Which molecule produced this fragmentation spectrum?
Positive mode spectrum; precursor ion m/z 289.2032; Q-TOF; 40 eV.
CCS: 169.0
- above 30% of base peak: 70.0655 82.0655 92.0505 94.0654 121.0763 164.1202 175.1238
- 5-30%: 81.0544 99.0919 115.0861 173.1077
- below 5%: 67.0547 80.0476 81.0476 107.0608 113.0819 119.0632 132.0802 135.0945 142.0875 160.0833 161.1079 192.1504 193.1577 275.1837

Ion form [M+H]+; neutral M computed as 289.2032 - 1.0073 = 288.1959.
Only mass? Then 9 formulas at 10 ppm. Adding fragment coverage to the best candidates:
C13H25FN4O2 -0.8 ppm, 63%
C14H29N2O2P -2.6 ppm, 51%
C16H24N4O +3.2 ppm, 93%
C9H21FN10 +8.5 ppm, 86%
Checked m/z 164.1202 again - fits C9H14N3+ under C16H24N4O, nothing fits under C9H21FN10.
Best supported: C16H24N4O, mass error +3.2 ppm, RDBE 7.
Diagnostic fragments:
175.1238 C11H15N2+, loss of C5H10N2O
164.1202 C9H14N3+, loss of C7H11NO
121.0763 C7H9N2+, loss of C9H16N2O
92.0505 C6H6N+, loss of C10H19N3O
70.0655 C4H8N+, loss of C12H17N3O; pyrrolinium (proline/pyrrolidine immonium)
Structural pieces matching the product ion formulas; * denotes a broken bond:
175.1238 *C1CCN(Cc2cccnc2)CC1
92.0505 *Cc1cccnc1
70.0655 *C1CCCN1
The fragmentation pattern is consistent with O=C(NC1CCN(Cc2cccnc2)CC1)C1CCCN1, formula C16H24N4O.
